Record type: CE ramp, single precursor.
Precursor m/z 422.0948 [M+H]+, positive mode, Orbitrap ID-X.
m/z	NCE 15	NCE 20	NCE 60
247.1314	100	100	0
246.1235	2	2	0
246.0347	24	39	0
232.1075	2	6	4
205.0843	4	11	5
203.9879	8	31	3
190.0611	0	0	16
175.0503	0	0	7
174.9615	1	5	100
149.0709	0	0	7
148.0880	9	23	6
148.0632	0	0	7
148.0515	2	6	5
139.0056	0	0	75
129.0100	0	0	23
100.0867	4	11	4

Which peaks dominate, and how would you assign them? 246.0347 C10H13ClNO2S+, 205.0843 C10H11N3O2+, 203.9879 C7H7ClNO2S+, 174.9615 C6H4ClO2S+
Neutral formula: C19H20ClN3O4S
What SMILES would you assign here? COc1ccc(-c2noc(CN(C(C)C)S(=O)(=O)c3ccc(Cl)cc3)n2)cc1
